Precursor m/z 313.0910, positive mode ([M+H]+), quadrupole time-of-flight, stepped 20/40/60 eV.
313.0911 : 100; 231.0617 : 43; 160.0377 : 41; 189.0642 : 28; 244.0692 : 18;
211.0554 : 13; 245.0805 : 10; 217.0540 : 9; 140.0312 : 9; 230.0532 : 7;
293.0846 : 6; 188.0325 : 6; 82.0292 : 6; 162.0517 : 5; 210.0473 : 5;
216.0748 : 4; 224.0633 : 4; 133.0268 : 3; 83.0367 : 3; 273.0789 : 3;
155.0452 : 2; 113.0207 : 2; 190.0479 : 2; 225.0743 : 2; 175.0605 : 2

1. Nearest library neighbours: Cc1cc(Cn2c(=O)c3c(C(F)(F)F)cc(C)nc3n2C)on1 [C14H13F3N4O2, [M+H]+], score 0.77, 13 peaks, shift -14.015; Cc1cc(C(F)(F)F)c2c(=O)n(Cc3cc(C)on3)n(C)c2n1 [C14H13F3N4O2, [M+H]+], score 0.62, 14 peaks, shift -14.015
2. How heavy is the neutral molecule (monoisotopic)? 312.0834
3. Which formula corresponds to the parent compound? C13H11F3N4O2
4. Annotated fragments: 293.0846 C13H11F2N4O2+, 244.0692 C10H9F3N3O+, 230.0532 C9H7F3N3O+, 224.0633 C10H8F2N3O+, 216.0748 C9H9F3N3+, 210.0473 C9H6F2N3O+, 82.0292 C4H4NO+
5. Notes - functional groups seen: pyridine; pyrazole; trifluoromethyl
6. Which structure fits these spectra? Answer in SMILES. Cc1cc(C(F)(F)F)c2c(=O)n(Cc3ccon3)n(C)c2n1
